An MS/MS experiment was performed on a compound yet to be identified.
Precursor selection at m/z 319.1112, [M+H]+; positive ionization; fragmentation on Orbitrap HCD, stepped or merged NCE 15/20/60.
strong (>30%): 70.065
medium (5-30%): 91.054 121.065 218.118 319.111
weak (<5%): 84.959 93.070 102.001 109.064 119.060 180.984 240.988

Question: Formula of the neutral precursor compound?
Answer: C16H18N2O3S
Question: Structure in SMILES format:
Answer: COc1ccccc1CC(=O)N1CCC(Oc2nccs2)C1
